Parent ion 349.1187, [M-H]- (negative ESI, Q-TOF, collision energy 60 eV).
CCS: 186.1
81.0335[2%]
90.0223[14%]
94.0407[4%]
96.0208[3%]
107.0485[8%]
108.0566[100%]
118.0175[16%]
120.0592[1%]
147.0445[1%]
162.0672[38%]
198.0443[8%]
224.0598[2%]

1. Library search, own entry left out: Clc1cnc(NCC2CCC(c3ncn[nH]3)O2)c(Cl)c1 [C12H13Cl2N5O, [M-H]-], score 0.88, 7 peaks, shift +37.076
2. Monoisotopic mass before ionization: 350.1258
3. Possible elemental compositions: C15H19ClN6O2 (+0.5 ppm), C12H23Cl2F3N4 (+2.3 ppm), C12H20ClFN6O3 (-2.8 ppm), C11H25F2N2O4PS (+5.4 ppm); 88 CHNOPSFCl formulas within 10 ppm
4. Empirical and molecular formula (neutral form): C15H19ClN6O2
5. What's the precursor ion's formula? C15H18ClN6O2-
6. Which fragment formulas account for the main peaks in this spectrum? 162.0672 C8H8N3O-; 108.0566 C5H6N3-; 90.0223 C5H2N2-
7. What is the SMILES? CN(C)C(=O)c1cnc(NCC2CCC(c3ncn[nH]3)O2)c(Cl)c1
